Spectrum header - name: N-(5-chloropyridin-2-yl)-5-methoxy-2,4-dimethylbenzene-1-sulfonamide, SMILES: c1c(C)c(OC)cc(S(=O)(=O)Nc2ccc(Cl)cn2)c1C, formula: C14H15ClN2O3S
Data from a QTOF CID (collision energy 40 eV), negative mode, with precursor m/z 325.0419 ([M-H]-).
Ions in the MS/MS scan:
strong (>30%): 119.0505 [C8H7O-] 127.0072 [C5H4ClN2-] 135.0452 183.0122 [C8H7O3S-]
weak (<5%): 91.0553 [C7H7-] 209.0704 225.1041 325.0415 [C14H14ClN2O3S-]
Ion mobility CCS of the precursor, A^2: 173.0
